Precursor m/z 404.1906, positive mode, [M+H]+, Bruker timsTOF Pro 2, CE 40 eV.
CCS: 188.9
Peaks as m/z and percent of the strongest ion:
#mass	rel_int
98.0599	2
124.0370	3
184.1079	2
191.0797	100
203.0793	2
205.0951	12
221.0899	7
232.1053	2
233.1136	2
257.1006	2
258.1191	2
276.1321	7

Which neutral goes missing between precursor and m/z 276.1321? C5H8N2O2
Which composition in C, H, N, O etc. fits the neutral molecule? C17H24F3N5O3
Functional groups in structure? methoxy, tertiary amine, morpholine, pyrazole, trifluoromethyl
Any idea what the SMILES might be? COCCc1nc(CN2CCOCC2c2c(C)nn(CC(F)(F)F)c2C)no1
